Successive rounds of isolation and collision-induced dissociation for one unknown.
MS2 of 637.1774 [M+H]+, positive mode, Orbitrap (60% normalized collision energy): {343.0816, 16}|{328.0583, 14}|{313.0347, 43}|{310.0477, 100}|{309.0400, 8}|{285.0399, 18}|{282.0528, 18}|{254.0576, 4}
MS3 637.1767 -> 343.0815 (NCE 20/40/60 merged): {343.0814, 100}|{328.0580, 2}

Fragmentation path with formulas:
C29H33O16+ -(C11H18O9)-> C18H15O7+
1. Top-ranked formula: C29H32O16
2. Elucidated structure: c1cc(-c2coc3cc(OC4OC(COC5OCC(O)(CO)C5O)C(O)C(O)C4O)c(OC)c(OC)c3c2=O)cc2c1OCO2
